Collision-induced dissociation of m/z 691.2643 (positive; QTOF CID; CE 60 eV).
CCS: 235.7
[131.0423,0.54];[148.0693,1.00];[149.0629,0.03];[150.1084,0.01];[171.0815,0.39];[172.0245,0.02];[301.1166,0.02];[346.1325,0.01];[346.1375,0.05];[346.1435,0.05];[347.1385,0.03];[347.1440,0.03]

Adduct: [2M+H]+. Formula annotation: C18H17F2N3O2. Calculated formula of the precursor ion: C36H35F4N6O4+. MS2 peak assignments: 148.0693 C5H8F2N3+. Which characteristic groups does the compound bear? amide, methoxy, benzene ring, imidazole. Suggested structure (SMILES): COc1ccc2cccc(CC(=O)NCc3nccn3C(F)F)c2c1. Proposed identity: N-{[1-(difluoromethyl)-1H-imidazol-2-yl]methyl}-2-(7-methoxynaphthalen-1-yl)acetamide.
